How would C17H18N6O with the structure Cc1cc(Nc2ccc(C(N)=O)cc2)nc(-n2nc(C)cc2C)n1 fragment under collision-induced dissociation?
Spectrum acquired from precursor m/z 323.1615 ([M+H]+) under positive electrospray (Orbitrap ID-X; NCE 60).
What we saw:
INTENSE (above 30% of base peak) | 210.066
MODERATE (5-30%) | 227.093 184.087 182.072 169.040 155.060 97.076
FAINT (below 5%) | 323.162 306.135 186.066 185.071 143.060 122.071 103.018
